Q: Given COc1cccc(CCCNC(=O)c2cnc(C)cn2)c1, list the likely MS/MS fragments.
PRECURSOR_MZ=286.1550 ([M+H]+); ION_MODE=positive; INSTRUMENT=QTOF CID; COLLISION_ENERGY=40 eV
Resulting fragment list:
66.0348 4
77.0392 4
78.0460 2
91.0548 27
93.0453 82
95.0610 5
121.0653 100
149.0966 4
CCS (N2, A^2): 161.8
